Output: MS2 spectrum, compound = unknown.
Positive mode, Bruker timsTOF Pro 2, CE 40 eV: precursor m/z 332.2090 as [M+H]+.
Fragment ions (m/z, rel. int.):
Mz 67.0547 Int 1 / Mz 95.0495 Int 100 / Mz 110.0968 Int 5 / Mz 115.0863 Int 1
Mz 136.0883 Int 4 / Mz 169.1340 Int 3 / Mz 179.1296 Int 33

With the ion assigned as [M+H]+, the free molecule has mass 332.2090 - 1.0073 = 331.2017.
Elemental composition C17H25N5O2 (+2.7 ppm, RDBE 8), picked from 16 formulas within 10 ppm.
Explaining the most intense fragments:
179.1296 C9H15N4+, loss of C8H11NO2
136.0883 C7H10N3+, loss of C10H16N2O2
110.0968 C7H12N+, loss of C10H14N4O2
95.0495 C6H7O+, loss of C11H19N5O
Possible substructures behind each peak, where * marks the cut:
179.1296 *CN1CCCC(Cn2cncn2)C1
110.0968 *CC1CCCN(C*)C1
95.0495 *Cc1ccc(C)o1
Annotated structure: N-methyl-N-[(5-methylfuran-2-yl)methyl]-2-{3-[(1H-1,2,4-triazol-1-yl)methyl]piperidin-1-yl}acetamide (C17H25N5O2), Cc1ccc(CN(C)C(=O)CN2CCCC(Cn3cncn3)C2)o1
The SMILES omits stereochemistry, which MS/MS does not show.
